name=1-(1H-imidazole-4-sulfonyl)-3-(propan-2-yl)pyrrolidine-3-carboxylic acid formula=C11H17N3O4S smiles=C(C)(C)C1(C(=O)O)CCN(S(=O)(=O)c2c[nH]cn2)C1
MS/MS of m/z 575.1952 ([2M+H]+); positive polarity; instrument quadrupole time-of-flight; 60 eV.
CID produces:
data <- data.frame(mz = c(95.059, 95.086, 96.081, 110.096, 111.105, 114.996, 130.990, 140.017, 148.018, 160.016, 242.096),
  y = c(6, 28, 18, 27, 100, 12, 13, 4, 8, 33, 87))
Ion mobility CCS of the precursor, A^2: 224.1
